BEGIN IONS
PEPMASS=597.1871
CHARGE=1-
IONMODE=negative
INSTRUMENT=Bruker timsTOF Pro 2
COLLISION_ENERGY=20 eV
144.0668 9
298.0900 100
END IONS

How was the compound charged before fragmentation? [2M-H]-
What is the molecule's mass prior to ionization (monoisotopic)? 299.0969
What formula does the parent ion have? C28H29F4N2O8-
Q: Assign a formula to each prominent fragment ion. 298.0900 C14H14F2NO4-, 144.0668 C6H10NO3-
Annotate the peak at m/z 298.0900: C14H14F2NO4-
Which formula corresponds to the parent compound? C14H15F2NO4
Note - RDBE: 7
What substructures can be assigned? carboxylic acid, amide, benzene ring, morpholine, aryl fluoride
Structure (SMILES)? O=C(O)CC1COCCN1C(=O)Cc1ccc(F)c(F)c1
